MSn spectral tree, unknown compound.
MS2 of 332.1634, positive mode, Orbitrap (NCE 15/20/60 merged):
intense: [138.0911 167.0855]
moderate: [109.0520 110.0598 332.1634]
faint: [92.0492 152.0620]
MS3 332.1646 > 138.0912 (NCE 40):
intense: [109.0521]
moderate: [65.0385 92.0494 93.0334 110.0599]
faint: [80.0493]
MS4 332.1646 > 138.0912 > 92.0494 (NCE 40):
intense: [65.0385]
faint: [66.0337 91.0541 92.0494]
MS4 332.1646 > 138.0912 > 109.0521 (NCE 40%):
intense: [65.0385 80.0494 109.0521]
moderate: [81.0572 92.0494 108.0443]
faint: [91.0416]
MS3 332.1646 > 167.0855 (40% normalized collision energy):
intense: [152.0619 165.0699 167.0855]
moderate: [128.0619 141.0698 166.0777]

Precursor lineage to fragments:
C22H22NO2+ -(C14H10O)-> C8H12NO+ -(C2H6O)-> C6H6N+
C22H22NO2+ -(C14H10O)-> C8H12NO+ -(C2H5)-> C6H7NO+
C22H22NO2+ -(C9H11NO2)-> C13H11+
1. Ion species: [M+H]+
2. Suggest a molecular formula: C22H21NO2
3. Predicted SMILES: CCOc1ccccc1NC(=O)Cc1ccc(-c2ccccc2)cc1
4. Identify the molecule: N-(2-ethoxyphenyl)-2-(4-phenylphenyl)acetamide
